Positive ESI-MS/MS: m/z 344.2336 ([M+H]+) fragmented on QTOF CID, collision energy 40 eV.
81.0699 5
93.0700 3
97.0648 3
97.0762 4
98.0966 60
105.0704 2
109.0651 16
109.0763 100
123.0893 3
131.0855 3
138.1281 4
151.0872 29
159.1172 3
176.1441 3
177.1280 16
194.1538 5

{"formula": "C20H29N3O2", "fragments": "177.1280 C12H17O+, 151.0872 C8H11N2O+, 109.0763 C6H9N2+, 109.0651 C7H9O+, 98.0966 C6H12N+", "smiles": "CCc1ccc(C2CC(C)CCN2C(=O)CCc2cn(C)nc2C)o1"}
